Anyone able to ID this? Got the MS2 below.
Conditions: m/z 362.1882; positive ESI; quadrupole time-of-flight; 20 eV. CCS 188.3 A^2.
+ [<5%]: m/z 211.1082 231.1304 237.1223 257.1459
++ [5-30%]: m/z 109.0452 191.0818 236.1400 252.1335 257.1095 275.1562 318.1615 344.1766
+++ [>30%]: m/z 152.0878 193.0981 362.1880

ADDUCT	[M+H]+
FORMULA	C19H24FN3O3
SMILES	CC1Cc2c(C(=O)N(CCO)Cc3cccc(F)c3)nn(C)c2C(C)O1
